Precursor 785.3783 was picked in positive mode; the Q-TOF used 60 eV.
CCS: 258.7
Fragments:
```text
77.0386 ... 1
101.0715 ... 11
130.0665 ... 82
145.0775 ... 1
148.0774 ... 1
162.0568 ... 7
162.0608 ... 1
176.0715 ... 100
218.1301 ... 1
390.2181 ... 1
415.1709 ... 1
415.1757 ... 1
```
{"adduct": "[2M+H]+", "formula": "C22H24N4O3", "smiles": "CC(NC(=O)N(CC)Cc1ccc2[nH]ccc2c1)c1ccc2c(c1)NC(=O)CO2"}
